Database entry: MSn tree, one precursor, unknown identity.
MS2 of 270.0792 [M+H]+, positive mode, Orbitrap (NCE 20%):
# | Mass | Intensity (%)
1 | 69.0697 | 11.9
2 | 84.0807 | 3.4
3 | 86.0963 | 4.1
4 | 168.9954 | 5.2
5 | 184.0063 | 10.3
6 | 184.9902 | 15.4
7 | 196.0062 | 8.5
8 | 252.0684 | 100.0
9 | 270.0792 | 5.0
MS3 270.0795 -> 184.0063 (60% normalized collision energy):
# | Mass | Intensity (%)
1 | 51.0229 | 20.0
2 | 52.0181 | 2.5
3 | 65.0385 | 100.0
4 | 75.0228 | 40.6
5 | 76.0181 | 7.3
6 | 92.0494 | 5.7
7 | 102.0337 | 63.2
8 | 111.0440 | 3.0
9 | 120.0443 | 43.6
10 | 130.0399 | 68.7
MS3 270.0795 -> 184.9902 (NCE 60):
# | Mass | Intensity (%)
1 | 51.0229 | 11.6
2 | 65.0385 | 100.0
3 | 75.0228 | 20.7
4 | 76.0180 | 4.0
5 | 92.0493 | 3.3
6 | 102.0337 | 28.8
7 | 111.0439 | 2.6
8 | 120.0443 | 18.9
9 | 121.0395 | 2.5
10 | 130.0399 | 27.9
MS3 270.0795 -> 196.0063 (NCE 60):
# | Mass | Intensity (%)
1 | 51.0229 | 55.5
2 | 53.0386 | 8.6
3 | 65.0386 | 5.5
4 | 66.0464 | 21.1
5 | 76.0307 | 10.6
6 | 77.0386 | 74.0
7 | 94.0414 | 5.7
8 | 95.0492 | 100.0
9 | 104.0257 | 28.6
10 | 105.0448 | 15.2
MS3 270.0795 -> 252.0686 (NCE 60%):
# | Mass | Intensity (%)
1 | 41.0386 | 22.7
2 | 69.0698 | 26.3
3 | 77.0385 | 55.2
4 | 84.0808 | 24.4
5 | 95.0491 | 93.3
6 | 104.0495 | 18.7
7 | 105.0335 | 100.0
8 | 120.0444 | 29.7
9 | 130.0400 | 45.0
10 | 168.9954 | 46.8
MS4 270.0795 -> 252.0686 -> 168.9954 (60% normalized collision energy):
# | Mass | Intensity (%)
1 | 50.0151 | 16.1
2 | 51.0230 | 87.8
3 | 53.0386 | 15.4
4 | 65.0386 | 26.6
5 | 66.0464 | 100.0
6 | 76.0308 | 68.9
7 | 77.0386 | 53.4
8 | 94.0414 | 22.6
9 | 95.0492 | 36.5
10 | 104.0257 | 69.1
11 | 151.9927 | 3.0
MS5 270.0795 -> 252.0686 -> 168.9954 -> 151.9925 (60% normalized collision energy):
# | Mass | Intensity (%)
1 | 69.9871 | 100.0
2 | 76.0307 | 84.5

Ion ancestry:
C12H16NO4S+ -(C5H10O)-> C7H6NO3S+
C12H16NO4S+ -(C5H11N)-> C7H5O4S+
C12H16NO4S+ -(C4H10O)-> C8H6NO3S+
C12H16NO4S+ -(H2O)-> C12H14NO3S+ -(C5H9N)-> C7H5O3S+ -(HO)-> C7H4O2S+
Formula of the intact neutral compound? C12H15NO4S
Putative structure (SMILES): O=C(O)c1ccccc1S(=O)(=O)N1CCCCC1
